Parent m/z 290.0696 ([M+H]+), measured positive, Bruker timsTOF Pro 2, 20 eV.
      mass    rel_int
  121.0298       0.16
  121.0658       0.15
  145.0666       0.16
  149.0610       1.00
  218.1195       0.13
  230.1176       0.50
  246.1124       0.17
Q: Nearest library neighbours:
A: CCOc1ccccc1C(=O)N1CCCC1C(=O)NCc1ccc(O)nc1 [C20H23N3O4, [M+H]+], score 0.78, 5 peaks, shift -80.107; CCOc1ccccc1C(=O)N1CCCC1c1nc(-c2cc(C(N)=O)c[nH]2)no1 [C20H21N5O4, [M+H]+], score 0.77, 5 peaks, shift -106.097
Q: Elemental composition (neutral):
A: C11H15NO6S
Q: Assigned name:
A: 3-methoxy-2-(2-methoxybenzenesulfonamido)propanoic acid
Q: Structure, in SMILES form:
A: COCC(NS(=O)(=O)c1ccccc1OC)C(=O)O
